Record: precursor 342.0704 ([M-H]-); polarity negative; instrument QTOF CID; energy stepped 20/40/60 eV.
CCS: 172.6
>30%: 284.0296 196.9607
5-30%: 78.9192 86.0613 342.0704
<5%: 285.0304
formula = C15H22BrNO3
fragments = 284.0296 C12H15BrNO2-; 196.9607 C8H6BrO-; 78.9192 Br-
smiles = CC(C)C(=O)NC(C)c1ccc(Br)cc1OCCCO
